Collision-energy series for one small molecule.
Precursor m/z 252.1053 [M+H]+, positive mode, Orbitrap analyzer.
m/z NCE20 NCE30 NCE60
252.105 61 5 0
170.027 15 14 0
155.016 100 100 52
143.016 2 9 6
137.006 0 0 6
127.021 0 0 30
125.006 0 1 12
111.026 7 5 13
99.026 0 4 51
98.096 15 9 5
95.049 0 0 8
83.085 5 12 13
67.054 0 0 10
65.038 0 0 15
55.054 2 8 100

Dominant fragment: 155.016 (C7H7O2S+) at low energy, 55.054 (C4H7+) at high energy.
{"fragments": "170.027 C7H8NO2S+; 155.016 C7H7O2S+; 127.021 C6H7OS+; 125.006 C6H5OS+; 111.026 C6H7S+; 99.026 C5H7S+; 98.096 C6H12N+; 83.085 C6H11+", "formula": "C13H17NO2S", "smiles": "O=C(O)c1cc2c(s1)CN(C1CCCCC1)C2"}
